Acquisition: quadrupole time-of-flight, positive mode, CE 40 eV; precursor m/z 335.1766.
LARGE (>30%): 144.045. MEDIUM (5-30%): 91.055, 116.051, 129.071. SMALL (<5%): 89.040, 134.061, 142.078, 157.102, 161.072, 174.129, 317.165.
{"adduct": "[M+H]+", "neutral_mass": "334.1681", "precursor_ion": "C21H23N2O2+", "fragments": "144.045 C9H6NO+; 116.051 C8H6N+; 91.055 C7H7+", "diagnostic_ions": "91.055 = benzyl/tropylium", "formula": "C21H22N2O2", "smiles": "c1cc(CC#N)cc(C(=O)N2CCCC2(CO)Cc2ccccc2)c1"}
